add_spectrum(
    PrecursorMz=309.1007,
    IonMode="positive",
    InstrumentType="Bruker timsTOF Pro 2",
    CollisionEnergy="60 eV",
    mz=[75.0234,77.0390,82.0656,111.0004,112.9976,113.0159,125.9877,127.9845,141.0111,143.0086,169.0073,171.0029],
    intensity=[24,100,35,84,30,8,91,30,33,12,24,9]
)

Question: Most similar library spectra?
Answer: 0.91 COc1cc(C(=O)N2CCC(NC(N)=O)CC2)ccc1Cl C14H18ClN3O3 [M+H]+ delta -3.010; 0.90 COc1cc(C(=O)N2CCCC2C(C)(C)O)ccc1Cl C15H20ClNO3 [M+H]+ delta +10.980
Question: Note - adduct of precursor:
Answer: [M+H]+
Question: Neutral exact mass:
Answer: 308.0928
Question: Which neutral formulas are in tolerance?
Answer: C15H17ClN2O3 (+2.1 ppm), C11H21ClF3O2P (+4.7 ppm), C9H12N10OS (+5.8 ppm), C10H17ClF4N2O2 (+6.3 ppm), C8H11F3N8O2 (-7.4 ppm); 55 CHNOPSFCl formulas within 10 ppm
Question: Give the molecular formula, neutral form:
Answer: C15H17ClN2O3
Question: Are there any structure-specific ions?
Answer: 77.0390 = phenyl
Question: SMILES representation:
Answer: COc1cc(C(=O)NCCc2c(C)noc2C)ccc1Cl
